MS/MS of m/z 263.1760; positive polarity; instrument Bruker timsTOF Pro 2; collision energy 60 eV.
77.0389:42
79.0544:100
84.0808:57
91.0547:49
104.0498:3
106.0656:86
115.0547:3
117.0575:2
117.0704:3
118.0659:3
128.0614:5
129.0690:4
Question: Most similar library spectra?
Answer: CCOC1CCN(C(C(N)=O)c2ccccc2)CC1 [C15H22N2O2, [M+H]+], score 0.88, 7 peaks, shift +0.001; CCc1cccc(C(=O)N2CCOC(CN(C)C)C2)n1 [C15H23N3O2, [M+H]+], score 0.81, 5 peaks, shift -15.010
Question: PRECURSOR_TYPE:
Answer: [M+H]+
Question: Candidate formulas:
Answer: C12H23FN2O3 (-2.1 ppm), C15H22N2O2 (+2.3 ppm), C13H27O3P (-4.0 ppm), C14H27ClO2 (-4.7 ppm), C8H19FN8O (+8.2 ppm); 7 CHNOPSFCl formulas within 10 ppm
Question: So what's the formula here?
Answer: C15H22N2O2
Question: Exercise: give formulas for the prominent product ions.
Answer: 106.0656 C7H8N+; 84.0808 C5H10N+; 79.0544 C6H7+
Question: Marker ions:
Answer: 91.0547 = benzyl/tropylium, 77.0389 = phenyl
Question: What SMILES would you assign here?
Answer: C1N(C(C(N)=O)c2ccccc2)CC(C)OC1(C)C
